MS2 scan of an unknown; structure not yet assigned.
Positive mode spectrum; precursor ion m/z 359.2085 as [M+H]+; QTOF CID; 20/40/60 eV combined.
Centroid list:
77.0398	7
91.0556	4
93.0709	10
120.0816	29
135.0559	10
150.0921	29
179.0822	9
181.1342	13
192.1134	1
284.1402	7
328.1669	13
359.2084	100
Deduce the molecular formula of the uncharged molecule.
C19H26N4O3
In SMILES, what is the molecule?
COc1c(C)cnc(CN(C)C(=O)c2n[nH]c3c2CC(C)OC3C)c1C
